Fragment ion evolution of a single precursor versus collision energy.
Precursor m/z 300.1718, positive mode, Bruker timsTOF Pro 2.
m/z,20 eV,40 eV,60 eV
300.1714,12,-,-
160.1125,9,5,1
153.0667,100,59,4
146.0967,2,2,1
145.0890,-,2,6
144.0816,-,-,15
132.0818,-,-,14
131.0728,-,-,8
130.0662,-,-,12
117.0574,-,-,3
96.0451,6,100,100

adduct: [M+H]+
fragments: 153.0667 C7H9N2O2+, 144.0816 C10H10N+, 132.0818 C9H10N+, 130.0662 C9H8N+
formula: C17H21N3O2
smiles: CC1CCN(Cc2cn(C)c(=O)n(C)c2=O)c2ccccc21
name: 1,3-dimethyl-5-[(4-methyl-1,2,3,4-tetrahydroquinolin-1-yl)methyl]-1,2,3,4-tetrahydropyrimidine-2,4-dione
